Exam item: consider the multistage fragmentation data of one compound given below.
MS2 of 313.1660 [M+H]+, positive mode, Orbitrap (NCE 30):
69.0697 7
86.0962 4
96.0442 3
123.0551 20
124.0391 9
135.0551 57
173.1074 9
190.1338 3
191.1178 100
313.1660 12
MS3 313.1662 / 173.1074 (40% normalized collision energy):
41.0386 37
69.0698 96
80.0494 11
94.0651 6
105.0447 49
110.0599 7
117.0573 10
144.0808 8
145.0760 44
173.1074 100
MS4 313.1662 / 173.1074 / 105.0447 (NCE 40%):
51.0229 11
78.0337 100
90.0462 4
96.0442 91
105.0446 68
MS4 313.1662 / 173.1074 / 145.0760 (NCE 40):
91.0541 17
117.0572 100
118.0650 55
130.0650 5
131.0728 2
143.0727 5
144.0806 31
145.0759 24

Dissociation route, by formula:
C17H21N4O2+, minus C6H8N2O2 gives C11H13N2+, minus C5H8 gives C6H5N2+
C17H21N4O2+, minus C6H8N2O2 gives C11H13N2+, minus C2H4 gives C9H9N2+
1. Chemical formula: C17H20N4O2
2. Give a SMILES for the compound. O=C(NCCCCCNC(=O)c1ccccn1)c1ccccn1
